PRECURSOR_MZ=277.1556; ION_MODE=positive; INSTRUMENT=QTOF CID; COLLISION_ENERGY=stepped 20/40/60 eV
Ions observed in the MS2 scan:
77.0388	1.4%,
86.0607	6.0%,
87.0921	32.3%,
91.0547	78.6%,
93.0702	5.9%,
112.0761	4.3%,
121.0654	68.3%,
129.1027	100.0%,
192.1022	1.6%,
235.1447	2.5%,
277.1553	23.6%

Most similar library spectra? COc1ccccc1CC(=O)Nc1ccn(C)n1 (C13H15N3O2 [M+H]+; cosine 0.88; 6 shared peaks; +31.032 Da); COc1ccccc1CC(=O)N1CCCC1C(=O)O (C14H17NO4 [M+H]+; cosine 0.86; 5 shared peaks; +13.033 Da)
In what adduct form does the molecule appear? [M+H]+
Which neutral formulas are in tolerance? C15H20N2O3 (+3.4 ppm), C13H17FN6 (-5.6 ppm), C12H24N2O3S (-8.8 ppm); 15 CHNOPSFCl formulas within 10 ppm
State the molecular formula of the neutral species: C15H20N2O3
What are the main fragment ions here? 129.1027 C6H13N2O+; 121.0654 C8H9O+; 91.0547 C7H7+; 87.0921 C4H11N2+; 86.0607 C4H8NO+
Which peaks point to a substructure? 91.0547 = benzyl/tropylium
Which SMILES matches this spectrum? COc1ccccc1CC(=O)N1CCN(C(C)=O)CC1
